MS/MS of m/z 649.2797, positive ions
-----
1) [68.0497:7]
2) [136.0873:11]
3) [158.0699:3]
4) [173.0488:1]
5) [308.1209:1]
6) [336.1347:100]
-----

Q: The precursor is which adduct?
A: [2M+Na]+
Q: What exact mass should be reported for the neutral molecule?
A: 313.1451
Q: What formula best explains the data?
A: C15H16FN7
Q: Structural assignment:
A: Cc1ccc(F)c(-n2nnnc2CN2CC(n3cccn3)C2)c1
Q: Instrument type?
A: Bruker timsTOF Pro 2
Q: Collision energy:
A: stepped 20/40/60 eV
Q: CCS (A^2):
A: 247.6
